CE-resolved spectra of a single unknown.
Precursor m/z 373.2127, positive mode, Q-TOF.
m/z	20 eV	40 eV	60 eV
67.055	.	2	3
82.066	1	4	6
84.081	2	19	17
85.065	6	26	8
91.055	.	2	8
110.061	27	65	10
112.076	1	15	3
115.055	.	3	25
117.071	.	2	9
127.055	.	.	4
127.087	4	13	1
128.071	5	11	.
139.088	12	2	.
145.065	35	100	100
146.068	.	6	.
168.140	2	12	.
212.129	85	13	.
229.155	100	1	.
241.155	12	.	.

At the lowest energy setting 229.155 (C11H21N2O3+) is the base peak; at the highest, 145.065 (C10H9O+) is.
How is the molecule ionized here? [M+H]+. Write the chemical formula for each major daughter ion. 241.155 C12H21N2O3+, 229.155 C11H21N2O3+, 212.129 C11H18NO3+, 168.140 C10H18NO+, 145.065 C10H9O+, 139.088 C7H11N2O+, 128.071 C6H10NO2+, 127.087 C6H11N2O+. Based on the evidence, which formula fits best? C21H28N2O4. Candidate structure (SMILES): Cc1oc2ccccc2c1CNC(=O)N1CCC(OCC2CCCO2)CC1.
